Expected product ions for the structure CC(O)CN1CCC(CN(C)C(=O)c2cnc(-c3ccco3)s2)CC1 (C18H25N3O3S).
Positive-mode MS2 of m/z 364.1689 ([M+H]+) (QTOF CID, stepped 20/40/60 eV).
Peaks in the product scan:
- <5%: 138.128 [C9H16N+], 346.159 [C18H24N3O2S+]
- 5-30%: 98.097 [C6H12N+]
- >30%: 150.002 [C7H4NOS+], 156.139 [C9H18NO+], 177.997 [C8H4NO2S+], 364.171 [C18H26N3O3S+]
Collision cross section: 187.4
